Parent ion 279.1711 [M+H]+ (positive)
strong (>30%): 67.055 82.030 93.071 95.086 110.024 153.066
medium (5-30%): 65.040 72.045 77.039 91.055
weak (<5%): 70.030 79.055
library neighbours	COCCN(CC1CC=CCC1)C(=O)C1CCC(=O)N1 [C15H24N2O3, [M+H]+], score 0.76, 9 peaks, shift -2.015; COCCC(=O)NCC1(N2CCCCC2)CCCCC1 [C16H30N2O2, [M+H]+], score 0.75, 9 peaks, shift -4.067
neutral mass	278.1630
candidate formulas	C8H22N8OS (+0.3 ppm), C12H23FN2O4 (-1.3 ppm), C15H22N2O3 (+2.8 ppm), C10H23ClN6O (+5.9 ppm), C9H23N6O2P (+6.5 ppm); 13 CHNOPSFCl formulas within 10 ppm
formula	C15H22N2O3
fragments	153.066 C7H9N2O2+, 110.024 C5H4NO2+, 95.086 C7H11+, 93.071 C7H9+, 91.055 C7H7+, 82.030 C4H4NO+, 72.045 C3H6NO+, 67.055 C5H7+
smiles	COCCN(CC1CC=CCC1)C(=O)c1cc(C)no1
instrument	Bruker timsTOF Pro 2
collision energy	40 eV
ccs	166.0
